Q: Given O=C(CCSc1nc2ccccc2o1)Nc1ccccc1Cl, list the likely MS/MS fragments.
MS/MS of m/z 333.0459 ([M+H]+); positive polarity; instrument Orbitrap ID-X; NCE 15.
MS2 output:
333.046 | 14%; 206.027 | 26%; 182.037 | 100%; 152.016 | 43%; 55.018 | 3%
